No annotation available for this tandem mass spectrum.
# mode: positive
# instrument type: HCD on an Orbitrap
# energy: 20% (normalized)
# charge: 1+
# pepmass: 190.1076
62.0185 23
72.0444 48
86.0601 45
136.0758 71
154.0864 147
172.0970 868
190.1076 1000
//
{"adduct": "[M+H]+", "formula": "C8H15NO4", "smiles": "OC1CCN2CC(O)C(O)C(O)C12", "name": "castanospermine"}
